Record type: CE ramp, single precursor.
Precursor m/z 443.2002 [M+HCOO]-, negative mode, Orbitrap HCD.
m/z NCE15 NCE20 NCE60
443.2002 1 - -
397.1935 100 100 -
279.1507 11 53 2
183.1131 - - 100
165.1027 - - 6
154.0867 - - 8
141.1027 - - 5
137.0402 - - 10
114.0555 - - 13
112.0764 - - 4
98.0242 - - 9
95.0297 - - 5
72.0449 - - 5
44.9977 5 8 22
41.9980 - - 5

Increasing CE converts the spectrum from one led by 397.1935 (C23H26FN2O3-) to one led by 183.1131 (C9H15N2O2-).
Question: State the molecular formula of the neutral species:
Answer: C23H27FN2O3
Question: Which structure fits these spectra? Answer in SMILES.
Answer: CC(O)(CNC(=O)C1CCCN(C(=O)Cc2ccccc2)C1)c1ccc(F)cc1
